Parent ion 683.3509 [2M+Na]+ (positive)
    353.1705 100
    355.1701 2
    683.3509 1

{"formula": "C16H22N6O2", "instrument": "Bruker timsTOF Pro 2", "collision_energy": "20 eV", "ccs": "247.5"}
